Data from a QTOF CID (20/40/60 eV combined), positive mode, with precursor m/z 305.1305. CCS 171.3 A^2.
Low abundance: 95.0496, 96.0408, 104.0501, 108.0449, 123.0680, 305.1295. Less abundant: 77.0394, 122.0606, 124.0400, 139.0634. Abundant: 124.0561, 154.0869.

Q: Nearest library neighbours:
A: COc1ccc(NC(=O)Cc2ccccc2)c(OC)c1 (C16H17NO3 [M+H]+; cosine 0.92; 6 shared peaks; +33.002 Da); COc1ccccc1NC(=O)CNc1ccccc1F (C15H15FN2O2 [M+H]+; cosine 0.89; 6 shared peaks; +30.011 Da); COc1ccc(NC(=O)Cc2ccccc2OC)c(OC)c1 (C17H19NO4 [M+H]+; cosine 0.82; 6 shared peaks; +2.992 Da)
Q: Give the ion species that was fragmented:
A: [M+H]+
Q: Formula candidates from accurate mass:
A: C16H17FN2O3 (+3.0 ppm), C19H16N2O2 (+6.7 ppm), C11H20N4O4S (+8.9 ppm), C14H25O3PS (-9.8 ppm); 44 CHNOPSFCl formulas within 10 ppm
Q: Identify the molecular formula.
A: C16H17FN2O3
Q: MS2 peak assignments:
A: 124.0561 C7H7FN+; 123.0680 C7H9NO+; 122.0606 C7H8NO+
Q: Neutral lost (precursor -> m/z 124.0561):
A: C9H11NO3
Q: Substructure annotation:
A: amide; methoxy; aniline nitrogen; benzene ring; aryl fluoride
Q: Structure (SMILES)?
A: c1(NCC(=O)Nc2ccc(OC)cc2OC)ccccc1F
